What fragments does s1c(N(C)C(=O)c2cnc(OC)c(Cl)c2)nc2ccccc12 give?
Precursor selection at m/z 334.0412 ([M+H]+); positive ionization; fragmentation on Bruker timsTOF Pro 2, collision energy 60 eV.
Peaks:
5-30% at m/z 64.0185, 78.0340 [C5H4N+], 86.9998, 111.9950 [C5H3ClN+], 168.0090.
30-100% at m/z 72.9843, 98.9872 [C4H2ClN+], 114.0109 [C5H5ClN+], 126.9823 [C5H2ClNO+], 142.0055 [C6H5ClNO+], 170.0006 [C7H5ClNO2+].
